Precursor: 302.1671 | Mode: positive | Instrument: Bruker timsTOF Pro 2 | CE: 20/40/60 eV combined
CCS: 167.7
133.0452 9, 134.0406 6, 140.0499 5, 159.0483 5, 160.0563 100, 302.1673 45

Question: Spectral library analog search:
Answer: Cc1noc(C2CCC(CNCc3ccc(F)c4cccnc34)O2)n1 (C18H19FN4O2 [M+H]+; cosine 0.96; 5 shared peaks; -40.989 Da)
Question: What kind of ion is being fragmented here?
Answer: [M+H]+
Question: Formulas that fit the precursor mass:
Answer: C14H21F2N3O2 (-1.2 ppm), C17H20FN3O (+2.6 ppm), C20H19N3 (+6.4 ppm); 20 CHNOPSFCl formulas within 10 ppm
Question: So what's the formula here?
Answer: C17H20FN3O
Question: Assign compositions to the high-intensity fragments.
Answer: 160.0563 C10H7FN+; 159.0483 C10H6FN+; 140.0499 C10H6N+
Question: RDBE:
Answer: 9
Question: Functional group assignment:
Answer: amide; tertiary amine; benzene ring; pyridine; piperidine; aryl fluoride
Question: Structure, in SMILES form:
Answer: NC(=O)CC1CCN(Cc2ccc(F)c3cccnc23)CC1
